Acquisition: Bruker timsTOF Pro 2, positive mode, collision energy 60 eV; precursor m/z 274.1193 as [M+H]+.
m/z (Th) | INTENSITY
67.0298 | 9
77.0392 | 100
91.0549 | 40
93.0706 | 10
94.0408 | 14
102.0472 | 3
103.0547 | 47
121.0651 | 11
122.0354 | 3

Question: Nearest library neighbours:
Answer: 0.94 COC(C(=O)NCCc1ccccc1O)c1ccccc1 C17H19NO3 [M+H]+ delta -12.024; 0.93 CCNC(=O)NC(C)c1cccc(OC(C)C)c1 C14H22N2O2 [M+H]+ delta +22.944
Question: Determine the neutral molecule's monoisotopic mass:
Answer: 273.1113
Question: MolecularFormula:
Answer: C14H15N3O3
Question: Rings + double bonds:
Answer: 9
Question: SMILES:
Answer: COC(=O)c1ccc(NC(C)c2cccc(O)c2)nn1
